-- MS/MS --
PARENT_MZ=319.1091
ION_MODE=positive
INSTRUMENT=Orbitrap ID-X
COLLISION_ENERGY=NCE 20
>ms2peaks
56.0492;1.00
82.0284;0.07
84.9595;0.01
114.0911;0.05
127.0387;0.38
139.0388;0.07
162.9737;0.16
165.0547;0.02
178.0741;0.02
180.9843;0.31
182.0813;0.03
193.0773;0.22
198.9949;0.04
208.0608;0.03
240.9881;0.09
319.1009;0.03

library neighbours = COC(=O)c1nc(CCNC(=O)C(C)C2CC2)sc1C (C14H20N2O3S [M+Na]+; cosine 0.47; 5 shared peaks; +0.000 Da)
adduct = [M+H]+
candidate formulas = C16H15FN2O4 (+0.7 ppm), C13H20Cl2N4O (+1.3 ppm), C13H19ClF4O2 (+2.7 ppm), C13H16F2N2O5 (-2.8 ppm); 34 CHNOPSFCl formulas within 5 ppm
formula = C16H15FN2O4
fragments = 208.0608 C10H10NO4+; 193.0773 C10H10FN2O+; 139.0388 C7H7O3+; 127.0387 C6H7O3+; 82.0284 C4H4NO+; 56.0492 C3H6N+
smiles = c1ccc(NC(=O)N2CC(Oc3cc(C)oc(=O)c3)C2)c(F)c1
